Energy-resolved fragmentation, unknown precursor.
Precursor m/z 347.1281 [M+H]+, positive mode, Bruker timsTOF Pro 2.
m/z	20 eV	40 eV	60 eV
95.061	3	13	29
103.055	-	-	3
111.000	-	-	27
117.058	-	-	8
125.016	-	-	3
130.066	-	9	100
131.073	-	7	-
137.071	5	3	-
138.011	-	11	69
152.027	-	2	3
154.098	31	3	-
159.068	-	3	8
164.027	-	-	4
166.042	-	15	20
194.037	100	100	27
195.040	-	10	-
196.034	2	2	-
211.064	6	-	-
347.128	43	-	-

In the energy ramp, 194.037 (C10H9ClNO+) starts as the base peak and 130.066 (C9H8N+) ends as it.
{"fragments": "194.037 C10H9ClNO+, 166.042 C9H9ClN+, 154.098 C7H12N3O+, 138.011 C7H5ClN+, 130.066 C9H8N+, 111.000 C6H4Cl+, 95.061 C5H7N2+", "formula": "C17H19ClN4O2", "smiles": "Cn1cc(CCC(=O)NC2CC(=O)N(c3ccccc3Cl)C2)cn1"}
